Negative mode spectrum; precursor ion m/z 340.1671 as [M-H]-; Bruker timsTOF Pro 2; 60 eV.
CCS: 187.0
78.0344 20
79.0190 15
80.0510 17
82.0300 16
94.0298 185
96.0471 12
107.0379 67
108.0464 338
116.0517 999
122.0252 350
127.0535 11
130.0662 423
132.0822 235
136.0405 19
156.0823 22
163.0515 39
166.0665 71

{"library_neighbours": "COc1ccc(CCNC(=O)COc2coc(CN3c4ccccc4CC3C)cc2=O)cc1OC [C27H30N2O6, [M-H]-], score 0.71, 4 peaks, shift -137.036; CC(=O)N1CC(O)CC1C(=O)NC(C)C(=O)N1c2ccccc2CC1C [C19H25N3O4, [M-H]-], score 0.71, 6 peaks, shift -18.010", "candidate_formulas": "C19H23N3O3 (+1.3 ppm), C9H21F2N9O3 (+2.4 ppm), C11H27N5O5S (+3.2 ppm), C10H28N7O2PS (-5.6 ppm); 42 CHNOPSFCl formulas within 10 ppm", "formula": "C19H23N3O3", "smiles": "CCNC(=O)CNC(=O)c1ccoc1CN1c2ccccc2CC1C"}
